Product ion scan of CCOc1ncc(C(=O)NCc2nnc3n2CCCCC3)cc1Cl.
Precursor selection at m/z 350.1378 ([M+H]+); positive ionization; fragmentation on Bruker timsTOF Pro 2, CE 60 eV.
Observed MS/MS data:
mz[155.985]=100 (C6H3ClNO2+);mz[150.103]=14 (C8H12N3+)
mz[138.103]=8 (C7H12N3+);mz[127.990]=53 (C5H3ClNO+)
mz[99.995]=9 (C4H3ClN+);mz[96.082]=4 (C6H10N+)
mz[96.056]=7 (C4H6N3+);mz[72.985]=19
